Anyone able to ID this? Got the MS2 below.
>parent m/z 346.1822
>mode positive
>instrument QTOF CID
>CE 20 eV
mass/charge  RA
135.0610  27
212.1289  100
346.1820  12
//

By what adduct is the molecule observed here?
[M+H]+
Write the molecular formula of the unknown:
C20H24FNO3
Structure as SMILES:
COC(=O)C12CCC(C(=O)NC3CCc4ccc(F)cc43)(CC1)CC2
